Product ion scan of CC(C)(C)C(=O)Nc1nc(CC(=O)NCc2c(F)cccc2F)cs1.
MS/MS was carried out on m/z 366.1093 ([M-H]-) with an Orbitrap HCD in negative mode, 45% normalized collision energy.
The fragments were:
peak_mz = [57.9751,117.0373,125.0713,170.0636,197.0744]
rel_int = [22,8,26,4,100]
